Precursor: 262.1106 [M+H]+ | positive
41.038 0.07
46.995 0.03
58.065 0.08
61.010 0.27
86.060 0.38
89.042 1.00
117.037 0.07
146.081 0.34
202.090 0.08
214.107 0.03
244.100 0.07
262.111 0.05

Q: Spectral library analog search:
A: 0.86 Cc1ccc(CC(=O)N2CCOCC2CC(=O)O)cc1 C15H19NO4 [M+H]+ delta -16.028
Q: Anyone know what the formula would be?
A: C11H19NO4S
Q: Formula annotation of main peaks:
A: 202.090 C9H16NO2S+; 146.081 C6H12NO3+; 89.042 C4H9S+; 86.060 C4H8NO+; 61.010 C2H5S+
Q: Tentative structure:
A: CSCC(C)C(=O)N1CCOCC1CC(=O)O
Q: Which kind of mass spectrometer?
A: Orbitrap ID-X, MSn scans merged into one pseudo-MS2
Q: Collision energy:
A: merged NCE 20/30/40/60
